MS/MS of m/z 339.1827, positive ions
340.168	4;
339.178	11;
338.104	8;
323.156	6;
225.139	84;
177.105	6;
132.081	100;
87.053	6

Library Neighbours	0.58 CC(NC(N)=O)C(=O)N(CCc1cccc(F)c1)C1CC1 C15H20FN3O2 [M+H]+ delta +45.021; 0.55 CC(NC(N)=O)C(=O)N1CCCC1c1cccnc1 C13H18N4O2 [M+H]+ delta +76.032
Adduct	[M+H]+
Neutral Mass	338.1743
Formula	C19H22N4O2
Smiles	CC(NC(N)=O)C(=O)Nc1ccc(CN2CCc3ccccc32)cc1
Instrument	Bruker timsTOF Pro 2
Collision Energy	20 eV
Ccs	176.5
